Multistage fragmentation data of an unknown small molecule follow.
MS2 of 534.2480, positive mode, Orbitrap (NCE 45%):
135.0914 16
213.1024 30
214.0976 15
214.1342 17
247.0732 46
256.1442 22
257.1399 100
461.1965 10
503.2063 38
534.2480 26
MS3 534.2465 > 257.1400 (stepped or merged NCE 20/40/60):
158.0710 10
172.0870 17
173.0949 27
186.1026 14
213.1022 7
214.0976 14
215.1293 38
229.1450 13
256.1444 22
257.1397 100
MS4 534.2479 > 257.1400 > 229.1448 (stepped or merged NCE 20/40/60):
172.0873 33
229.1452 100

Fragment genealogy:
C30H31F3N5O+ -(C16H14F3N)-> C14H17N4O+ -(CO)-> C13H17N4+
Which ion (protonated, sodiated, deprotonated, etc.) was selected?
[M+H]+
Empirical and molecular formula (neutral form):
C30H30F3N5O
Give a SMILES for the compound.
CNC(=O)CCc1cc(-c2ccc(-c3ccc(C(F)(F)F)cc3)cc2)nn1-c1ccc(N2CCNCC2)cc1
What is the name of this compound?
ILK-IN-2
